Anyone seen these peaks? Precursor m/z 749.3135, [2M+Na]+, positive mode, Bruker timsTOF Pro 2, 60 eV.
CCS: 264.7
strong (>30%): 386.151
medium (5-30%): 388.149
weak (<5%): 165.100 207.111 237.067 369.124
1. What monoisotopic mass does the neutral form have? 363.1617
2. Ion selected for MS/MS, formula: C36H50N6NaO6S2+
3. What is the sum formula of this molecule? C18H25N3O3S
4. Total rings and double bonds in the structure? 8
5. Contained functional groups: amide, thioether, benzene ring
6. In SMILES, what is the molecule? Cc1ccc(NC(=O)CSCC(=O)NC2CCCC(C(N)=O)C2)cc1
